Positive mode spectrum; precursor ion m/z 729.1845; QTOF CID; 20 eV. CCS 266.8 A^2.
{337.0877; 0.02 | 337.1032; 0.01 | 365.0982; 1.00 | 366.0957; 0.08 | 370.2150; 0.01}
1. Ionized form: [2M+H]+
2. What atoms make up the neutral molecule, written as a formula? C15H11F3N6O2
